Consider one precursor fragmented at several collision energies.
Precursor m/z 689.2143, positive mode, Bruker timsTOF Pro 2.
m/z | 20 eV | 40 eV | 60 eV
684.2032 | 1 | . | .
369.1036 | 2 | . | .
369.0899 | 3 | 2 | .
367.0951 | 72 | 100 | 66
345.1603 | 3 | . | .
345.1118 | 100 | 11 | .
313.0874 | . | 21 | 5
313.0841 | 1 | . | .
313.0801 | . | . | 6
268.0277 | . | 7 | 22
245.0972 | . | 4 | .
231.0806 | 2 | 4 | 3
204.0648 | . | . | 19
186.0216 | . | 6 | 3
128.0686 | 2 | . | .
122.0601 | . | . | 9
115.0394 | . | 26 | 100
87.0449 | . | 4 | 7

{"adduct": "[2M+H]+", "formula": "C14H20N2O6S", "smiles": "COC(=O)CCC(=O)Nc1cc(S(=O)(=O)N(C)C)ccc1OC"}
